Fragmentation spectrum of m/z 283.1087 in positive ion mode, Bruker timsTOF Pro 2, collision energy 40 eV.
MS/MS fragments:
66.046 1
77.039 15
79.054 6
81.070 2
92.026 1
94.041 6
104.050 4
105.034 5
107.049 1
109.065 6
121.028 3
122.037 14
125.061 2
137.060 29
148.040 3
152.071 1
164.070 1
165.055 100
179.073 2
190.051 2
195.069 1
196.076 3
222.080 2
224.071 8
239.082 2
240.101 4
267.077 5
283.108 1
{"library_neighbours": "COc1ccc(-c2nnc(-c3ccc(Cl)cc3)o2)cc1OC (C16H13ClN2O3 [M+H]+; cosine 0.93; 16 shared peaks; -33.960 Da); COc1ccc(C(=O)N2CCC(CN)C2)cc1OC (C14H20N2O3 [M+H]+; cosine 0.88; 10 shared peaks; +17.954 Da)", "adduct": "[M+H]+", "formula": "C16H14N2O3", "smiles": "COc1ccc(-c2nnc(-c3ccccc3)o2)cc1OC", "name": "2-(3,4-dimethoxyphenyl)-5-phenyl-1,3,4-oxadiazole"}
